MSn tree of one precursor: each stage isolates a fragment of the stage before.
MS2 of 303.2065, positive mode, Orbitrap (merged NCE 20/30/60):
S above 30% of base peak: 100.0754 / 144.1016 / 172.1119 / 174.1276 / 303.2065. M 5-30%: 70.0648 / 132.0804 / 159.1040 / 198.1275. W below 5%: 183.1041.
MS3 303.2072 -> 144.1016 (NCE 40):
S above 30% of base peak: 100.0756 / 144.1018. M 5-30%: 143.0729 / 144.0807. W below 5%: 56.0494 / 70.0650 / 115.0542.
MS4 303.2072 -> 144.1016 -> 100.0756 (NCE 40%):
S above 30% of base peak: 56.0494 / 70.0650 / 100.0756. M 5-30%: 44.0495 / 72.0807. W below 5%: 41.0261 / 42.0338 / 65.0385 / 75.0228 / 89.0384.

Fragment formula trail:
C18H27N2O2+ -(C11H13N)-> C7H14NO2+ -(C2H4O)-> C5H10NO+
What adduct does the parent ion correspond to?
[M+H]+
Best-fit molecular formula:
C18H26N2O2
Give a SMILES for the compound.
Cc1ccc2c(c1)c(C)c(C)n2CC(O)CN1CCOCC1
What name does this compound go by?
1-(4-morpholinyl)-3-(2,3,5-trimethyl-1H-indol-1-yl)-2-propanol
